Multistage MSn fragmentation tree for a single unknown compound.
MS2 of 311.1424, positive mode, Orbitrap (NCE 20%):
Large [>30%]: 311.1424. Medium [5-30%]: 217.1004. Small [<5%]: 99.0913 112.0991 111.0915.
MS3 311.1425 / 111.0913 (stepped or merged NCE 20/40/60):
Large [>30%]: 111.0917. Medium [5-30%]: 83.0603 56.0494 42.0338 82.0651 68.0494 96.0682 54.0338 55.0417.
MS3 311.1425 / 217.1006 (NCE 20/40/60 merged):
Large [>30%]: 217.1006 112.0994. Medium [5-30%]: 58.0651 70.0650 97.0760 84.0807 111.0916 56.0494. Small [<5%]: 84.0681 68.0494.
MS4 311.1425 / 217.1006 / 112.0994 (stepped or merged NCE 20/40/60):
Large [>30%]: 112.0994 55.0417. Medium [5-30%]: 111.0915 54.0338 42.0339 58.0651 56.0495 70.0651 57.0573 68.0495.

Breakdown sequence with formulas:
C15H23N2O3S+, minus C9H12O3S gives C6H11N2+
C15H23N2O3S+, minus C6H6O gives C9H17N2O2S+, minus C3H5O2S gives C6H12N2+
{"adduct": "[M+H]+", "formula": "C15H22N2O3S", "smiles": "O=S(=O)(C1CC1)N1CCN(CCOc2ccccc2)CC1"}
